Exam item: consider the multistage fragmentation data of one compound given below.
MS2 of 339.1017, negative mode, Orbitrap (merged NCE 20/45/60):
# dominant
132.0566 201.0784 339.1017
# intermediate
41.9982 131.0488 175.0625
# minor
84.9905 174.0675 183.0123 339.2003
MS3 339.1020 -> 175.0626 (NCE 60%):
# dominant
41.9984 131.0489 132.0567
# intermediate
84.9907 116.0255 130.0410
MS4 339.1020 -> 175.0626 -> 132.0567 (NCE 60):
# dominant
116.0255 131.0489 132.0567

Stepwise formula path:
C18H16ClN4O- -(C10H9Cl)-> C8H7N4O- -(CHNO)-> C7H6N3-
Adduct: [M-H]-
Formula: C18H17ClN4O
Name: 2-methyl-N-[(1r,3r)-3-(4-chlorophenyl)cyclobutyl]-3H-imidazo[4,5-b]pyridine-7-carboxamide
Smiles: c1cc(C2CC(NC(=O)c3ccnc4nc(C)[nH]c34)C2)ccc1Cl
